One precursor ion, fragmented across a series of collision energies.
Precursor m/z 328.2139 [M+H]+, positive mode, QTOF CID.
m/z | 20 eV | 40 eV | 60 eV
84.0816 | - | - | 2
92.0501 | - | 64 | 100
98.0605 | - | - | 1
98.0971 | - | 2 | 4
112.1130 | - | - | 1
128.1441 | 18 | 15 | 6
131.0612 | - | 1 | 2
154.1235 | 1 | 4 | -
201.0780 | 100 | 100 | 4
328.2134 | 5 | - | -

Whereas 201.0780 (C10H9N4O+) is the most intense fragment under gentle conditions, 92.0501 (C6H6N+) prevails under harsh ones.
Q: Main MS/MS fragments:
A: 201.0780 C10H9N4O+, 128.1441 C8H18N+, 92.0501 C6H6N+
Q: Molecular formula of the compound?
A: C18H25N5O
Q: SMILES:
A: CCC1CCCN(C(=O)Nc2ccnn2Cc2ccccn2)CC1
Q: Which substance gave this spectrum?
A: 4-ethyl-N-{1-[(pyridin-2-yl)methyl]-1H-pyrazol-5-yl}azepane-1-carboxamide
